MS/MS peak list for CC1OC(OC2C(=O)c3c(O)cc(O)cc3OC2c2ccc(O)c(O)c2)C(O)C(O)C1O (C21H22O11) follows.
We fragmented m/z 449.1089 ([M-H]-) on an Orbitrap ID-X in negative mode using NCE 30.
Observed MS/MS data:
125.024 (11, C6H5O3-), 151.003 (100, C7H3O4-), 151.039 (7, C8H7O3-), 177.018 (4, C9H5O4-), 178.998 (13, C8H3O5-), 180.005 (5, C8H4O5-), 285.039 (51, C15H9O6-), 297.097 (8, C14H17O7-), 302.042 (3, C15H10O7-), 303.050 (20, C15H11O7-), 323.076 (2, C15H15O8-)
